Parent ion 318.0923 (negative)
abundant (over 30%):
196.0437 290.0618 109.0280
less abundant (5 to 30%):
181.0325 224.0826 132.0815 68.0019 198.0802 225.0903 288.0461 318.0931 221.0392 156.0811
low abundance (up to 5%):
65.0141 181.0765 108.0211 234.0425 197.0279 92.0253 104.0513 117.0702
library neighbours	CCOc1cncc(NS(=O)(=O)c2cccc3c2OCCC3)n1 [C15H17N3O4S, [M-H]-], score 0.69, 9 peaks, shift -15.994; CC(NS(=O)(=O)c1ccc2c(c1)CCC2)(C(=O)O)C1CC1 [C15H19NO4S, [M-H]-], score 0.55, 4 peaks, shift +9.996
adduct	[M-H]-
neutral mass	319.0991
formula	C15H17N3O3S
precursor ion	C15H16N3O3S-
smiles	C1CC1c1ccc(S(=O)(=O)Nc2cncc(OCC)n2)cc1
instrument	Bruker timsTOF Pro 2
collision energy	40 eV
ccs	174.6
